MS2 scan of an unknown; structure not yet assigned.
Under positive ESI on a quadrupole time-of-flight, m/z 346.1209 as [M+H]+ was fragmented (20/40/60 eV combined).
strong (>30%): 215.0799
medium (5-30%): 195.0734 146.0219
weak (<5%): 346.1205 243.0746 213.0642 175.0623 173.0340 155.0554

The [M+H]+ assignment implies a neutral mass of 346.1209 - 1.0073 = 345.1136 Da.
Formula: C15H18F3N3OS, +3.9 ppm, RDBE 7 (one of 74 candidates at 10 ppm).
Subformula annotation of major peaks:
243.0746 C11H10F3N2O+, loss of C4H9NS
215.0799 C10H10F3N2+, loss of C5H9NOS
195.0734 C10H9F2N2+, loss of C5H10FNOS
146.0219 C6H3F3N+, loss of C9H16N2OS
Taken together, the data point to O=C(C1CCCN1c1cccc(C(F)(F)F)n1)N1CCSCC1 (C15H18F3N3OS).
